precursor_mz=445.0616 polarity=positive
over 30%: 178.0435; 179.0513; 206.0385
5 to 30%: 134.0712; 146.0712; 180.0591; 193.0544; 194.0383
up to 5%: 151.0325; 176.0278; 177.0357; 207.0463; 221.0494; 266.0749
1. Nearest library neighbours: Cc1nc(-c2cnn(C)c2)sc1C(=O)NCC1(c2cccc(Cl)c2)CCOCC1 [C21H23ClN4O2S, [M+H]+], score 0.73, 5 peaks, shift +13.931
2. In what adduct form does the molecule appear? [M+H]+
3. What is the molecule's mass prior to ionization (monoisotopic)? 444.0538
4. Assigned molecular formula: C17H15F3N4O3S2
5. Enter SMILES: Cc1nnc2sc(C(=O)NCc3ccc(S(=O)(=O)C(F)(F)F)cc3)c(N)c2c1C
6. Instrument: Orbitrap ID-X
7. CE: 60% (normalized)
